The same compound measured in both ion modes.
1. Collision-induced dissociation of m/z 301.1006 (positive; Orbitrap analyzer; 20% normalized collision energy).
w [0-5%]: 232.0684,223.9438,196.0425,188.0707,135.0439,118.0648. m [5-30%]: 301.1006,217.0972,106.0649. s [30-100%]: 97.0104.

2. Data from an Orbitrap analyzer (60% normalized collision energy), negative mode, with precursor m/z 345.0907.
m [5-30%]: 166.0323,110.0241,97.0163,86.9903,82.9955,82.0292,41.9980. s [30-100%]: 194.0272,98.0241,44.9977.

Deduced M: 300.0933 from 301.1006 as [M+H]+; 300.0925 from 345.0907 as [M+HCOO]-.
Which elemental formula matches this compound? C16H16N2O2S
Assign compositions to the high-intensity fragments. from the [M+H]+ precursor, 217.0972 C12H13N2O2+; 106.0649 C7H8N+; 97.0104 C5H5S+
In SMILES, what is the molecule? c1ccc(N2CC(C(=O)NCc3cccs3)CC2=O)cc1
